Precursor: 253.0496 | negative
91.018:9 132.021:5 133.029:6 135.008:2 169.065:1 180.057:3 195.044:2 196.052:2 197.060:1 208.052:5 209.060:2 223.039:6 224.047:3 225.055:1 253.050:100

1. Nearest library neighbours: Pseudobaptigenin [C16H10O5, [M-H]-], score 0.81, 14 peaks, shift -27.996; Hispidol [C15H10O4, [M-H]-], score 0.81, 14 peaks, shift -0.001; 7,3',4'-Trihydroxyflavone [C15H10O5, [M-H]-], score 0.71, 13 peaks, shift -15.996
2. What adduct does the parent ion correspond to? [M-H]-
3. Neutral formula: C15H10O4
4. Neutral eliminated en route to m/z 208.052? CHO2
5. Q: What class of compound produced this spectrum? Isoflavonoids / Isoflav-2-enes
6. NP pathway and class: Shikimates and Phenylpropanoids / Isoflavonoids
7. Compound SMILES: c1cc(-c2coc3cc(O)ccc3c2=O)ccc1O
8. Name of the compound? daidzein
9. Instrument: Orbitrap ID-X
10. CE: NCE 20/60 merged
